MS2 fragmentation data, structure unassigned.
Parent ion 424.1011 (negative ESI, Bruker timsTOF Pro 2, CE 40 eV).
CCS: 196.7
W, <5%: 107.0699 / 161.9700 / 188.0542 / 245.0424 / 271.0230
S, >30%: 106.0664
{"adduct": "[M+HCOO]-", "formula": "C17H21N3O3S2", "smiles": "Cc1cnccc1CC(=O)NC1CCCN(S(=O)(=O)c2cccs2)C1"}
